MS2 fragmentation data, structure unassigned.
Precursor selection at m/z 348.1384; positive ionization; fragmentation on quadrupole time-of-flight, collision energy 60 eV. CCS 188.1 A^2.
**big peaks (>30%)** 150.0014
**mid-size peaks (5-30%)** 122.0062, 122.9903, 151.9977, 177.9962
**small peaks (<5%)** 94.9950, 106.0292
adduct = [M+H]+
fragments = 177.9962 C8H4NO2S+; 150.0014 C7H4NOS+; 122.0062 C6H4NS+; 106.0292 C6H4NO+
formula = C17H21N3O3S
smiles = O=C(c1cnc(-c2ccco2)s1)N1CCN(C2CCCC2O)CC1
